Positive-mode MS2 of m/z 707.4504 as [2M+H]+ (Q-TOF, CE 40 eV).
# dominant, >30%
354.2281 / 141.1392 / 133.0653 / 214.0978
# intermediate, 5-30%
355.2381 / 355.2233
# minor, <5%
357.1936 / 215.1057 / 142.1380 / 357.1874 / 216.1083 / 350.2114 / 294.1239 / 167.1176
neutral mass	353.2216
formula	C20H27N5O
precursor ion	C40H55N10O2+
rdbe	10
smiles	Cc1nn(-c2ccccc2)c(C)c1NC(=O)N1CC2CCCN2CC1C
